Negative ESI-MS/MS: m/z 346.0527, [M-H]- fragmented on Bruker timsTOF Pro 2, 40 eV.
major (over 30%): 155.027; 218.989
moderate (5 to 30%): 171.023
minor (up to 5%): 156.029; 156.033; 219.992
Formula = C14H18ClNO5S
Smiles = COCc1cc(Cl)cc(S(=O)(=O)N2CCCCC2C(=O)O)c1
